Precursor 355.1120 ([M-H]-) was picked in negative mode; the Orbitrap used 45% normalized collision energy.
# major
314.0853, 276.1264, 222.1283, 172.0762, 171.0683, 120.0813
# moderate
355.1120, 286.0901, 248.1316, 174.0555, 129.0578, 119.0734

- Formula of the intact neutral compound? C19H20N2O3S
- Assigned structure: Cc1cc(C)cc(NS(=O)(=O)c2ccc(-c3c(C)noc3C)cc2)c1
- What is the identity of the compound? 4-(3,5-DIMETHYL-1,2-OXAZOL-4-YL)-N-(3,5-DIMETHYLPHENYL)BENZENE-1-SULFONAMIDE
